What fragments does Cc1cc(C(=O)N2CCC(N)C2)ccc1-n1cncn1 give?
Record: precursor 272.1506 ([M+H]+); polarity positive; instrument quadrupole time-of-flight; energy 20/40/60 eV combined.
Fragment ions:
78.034 = 0.62 <C5H4N+>
89.059 = 0.02
104.050 = 0.33 <C7H6N+>
131.079 = 0.02
150.049 = 0.03
176.152 = 0.04
186.065 = 1.00 <C10H8N3O+>
216.102 = 0.04 <C11H12N4O+>
272.148 = 0.20 <C14H18N5O+>
